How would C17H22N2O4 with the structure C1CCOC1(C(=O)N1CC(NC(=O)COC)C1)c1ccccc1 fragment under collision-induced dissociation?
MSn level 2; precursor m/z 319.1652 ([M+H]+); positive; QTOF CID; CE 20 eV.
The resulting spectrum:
319.1652/72 C17H23N2O4+; 173.0922/14 C7H13N2O3+; 147.0812/100 C10H11O+; 145.0974/5 C6H13N2O2+; 105.0338/5 C7H5O+
Ion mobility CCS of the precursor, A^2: 263.3
